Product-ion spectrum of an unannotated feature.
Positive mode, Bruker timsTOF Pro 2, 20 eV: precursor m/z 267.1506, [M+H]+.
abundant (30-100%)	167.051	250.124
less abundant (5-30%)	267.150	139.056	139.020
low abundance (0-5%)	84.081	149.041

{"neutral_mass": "266.1431", "precursor_ion": "C14H20FN2O2+", "fragments": "250.124 C14H17FNO2+, 167.051 C9H8FO2+, 139.056 C8H8FO+, 139.020 C7H4FO2+, 84.081 C5H10N+", "formula": "C14H19FN2O2", "rdbe": "6", "smiles": "CCOc1c(F)cccc1C(=O)N1CCCC(N)C1", "name": "1-(2-ethoxy-3-fluorobenzoyl)piperidin-3-amine"}
